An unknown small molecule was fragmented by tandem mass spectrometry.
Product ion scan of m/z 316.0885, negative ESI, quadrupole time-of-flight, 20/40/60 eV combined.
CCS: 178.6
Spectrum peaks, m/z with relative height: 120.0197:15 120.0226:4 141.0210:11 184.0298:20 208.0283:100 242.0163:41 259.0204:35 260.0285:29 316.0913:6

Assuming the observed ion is [M-H]-, M is 316.0885 + 1.0073 = 317.0958 Da.
Candidates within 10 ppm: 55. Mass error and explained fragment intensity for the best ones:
C9H18F3N5S2 +0.6 ppm, 99%
C9H10F3N9O -0.8 ppm, 99%
C13H20ClN3O2S -2.2 ppm, 100%
C16H13F2N3O2 -5.7 ppm, 100%
Fragments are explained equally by C13H20ClN3O2S and C16H13F2N3O2; identified formula C13H20ClN3O2S (-2.2 ppm, RDBE 5).
How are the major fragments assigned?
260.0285 C9H11ClN3O2S-, loss of butene (C4H8)
259.0204 C9H10ClN3O2S-, loss of C4H9
242.0163 C9H9ClN3OS-, loss of C4H10O
184.0298 C7H7ClN3O-, loss of C6H12OS
120.0197 C5H2N3O-, loss of C8H17ClOS
Our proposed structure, CC(C)(C)S(=O)CCNC(=O)c1[nH]nc(C2CC2)c1Cl, matches the formula C13H20ClN3O2S.
